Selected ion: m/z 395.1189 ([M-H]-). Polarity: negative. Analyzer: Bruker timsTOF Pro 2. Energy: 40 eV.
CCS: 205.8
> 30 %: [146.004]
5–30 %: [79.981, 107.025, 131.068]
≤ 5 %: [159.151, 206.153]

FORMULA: C20H20N4O3S
SMILES: C1(c2ccccc2)c2ccccc2CCN1C(=O)Cn1cc(S(N)(=O)=O)cn1
